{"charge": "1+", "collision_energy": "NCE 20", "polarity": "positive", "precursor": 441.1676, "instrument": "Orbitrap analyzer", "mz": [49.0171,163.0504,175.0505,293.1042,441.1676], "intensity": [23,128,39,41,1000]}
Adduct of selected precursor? [M+H]+. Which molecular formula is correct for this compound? C24H20N6O3. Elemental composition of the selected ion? C24H21N6O3+. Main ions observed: 293.1042 C16H13N4O2+, 175.0505 C9H7N2O2+, 163.0504 C8H7N2O2+. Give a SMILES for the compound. COc1ccn2c(C(=O)Nc3ccc(NC(=O)c4cc5ccccn5n4)cc3C)cnc2c1.
